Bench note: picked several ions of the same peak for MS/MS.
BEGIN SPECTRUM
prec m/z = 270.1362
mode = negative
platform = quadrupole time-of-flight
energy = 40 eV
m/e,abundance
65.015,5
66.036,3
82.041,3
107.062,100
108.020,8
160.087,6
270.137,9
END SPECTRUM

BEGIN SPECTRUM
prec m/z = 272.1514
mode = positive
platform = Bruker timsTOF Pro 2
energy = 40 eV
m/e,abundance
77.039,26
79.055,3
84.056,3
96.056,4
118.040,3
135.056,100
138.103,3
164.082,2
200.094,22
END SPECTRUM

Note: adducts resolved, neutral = 271.1435 from 270.1362 as [M-H]-; 271.1441 from 272.1514 as [M+H]+.
Formula: C14H17N5O
Fragments: from the [M+H]+ precursor, 200.094 C10H10N5+, 135.056 C7H7N2O+, 96.056 C4H6N3+, 84.056 C3H6N3+
Smiles: O=C(Nc1ccnn1CC1CC1)c1cc(C2CC2)[nH]n1
